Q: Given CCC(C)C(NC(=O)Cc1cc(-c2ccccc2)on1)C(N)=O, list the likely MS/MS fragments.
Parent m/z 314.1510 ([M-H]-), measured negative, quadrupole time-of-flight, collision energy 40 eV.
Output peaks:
102.035 | 19 (C7H4N-) / 110.013 | 9 / 119.051 | 24 / 130.041 | 4 / 144.046 | 100 (C9H6NO-) / 145.029 | 8 / 146.061 | 13 (C9H8NO-) / 158.061 | 17 (C10H8NO-) / 170.061 | 8 (C11H8NO-) / 199.052 | 18 (C11H7N2O2-) / 200.059 | 43 (C11H8N2O2-) / 201.067 | 9 (C11H9N2O2-)
CCS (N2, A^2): 179.9
